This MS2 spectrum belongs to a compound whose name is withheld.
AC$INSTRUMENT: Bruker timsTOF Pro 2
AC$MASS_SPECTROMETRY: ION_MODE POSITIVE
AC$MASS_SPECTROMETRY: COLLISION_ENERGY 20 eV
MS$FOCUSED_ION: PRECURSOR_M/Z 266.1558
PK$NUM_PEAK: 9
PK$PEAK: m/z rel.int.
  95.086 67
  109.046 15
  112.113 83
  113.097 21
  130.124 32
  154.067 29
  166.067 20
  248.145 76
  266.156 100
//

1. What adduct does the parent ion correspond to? [M+H]+
2. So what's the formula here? C15H20FNO2
3. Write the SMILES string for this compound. CCC1(CO)CCCN1C(=O)Cc1cccc(F)c1
4. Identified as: 1-[2-ethyl-2-(hydroxymethyl)pyrrolidin-1-yl]-2-(3-fluorophenyl)ethan-1-one
